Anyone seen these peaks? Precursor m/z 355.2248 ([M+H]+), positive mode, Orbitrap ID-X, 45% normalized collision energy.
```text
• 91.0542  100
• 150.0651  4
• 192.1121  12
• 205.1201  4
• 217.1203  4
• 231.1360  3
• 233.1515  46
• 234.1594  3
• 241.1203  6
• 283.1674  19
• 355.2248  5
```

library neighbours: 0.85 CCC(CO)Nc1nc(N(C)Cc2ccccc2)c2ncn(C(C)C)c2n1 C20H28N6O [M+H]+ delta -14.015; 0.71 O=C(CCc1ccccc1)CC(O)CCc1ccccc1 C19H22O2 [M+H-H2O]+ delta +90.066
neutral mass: 354.2168
formula: C19H26N6O
fragments: 283.1674 C15H19N6+, 241.1203 C12H13N6+, 233.1515 C11H17N6+, 205.1201 C9H13N6+, 91.0542 C7H7+
diagnostic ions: 91.0542 = benzyl/tropylium
groups: alcohol, benzene ring, imidazole, pyrimidine
smiles: CCCn1cnc2c(NCc3ccccc3)nc(NC(CC)CO)nc21
name: Ca2+ channel agonist 1
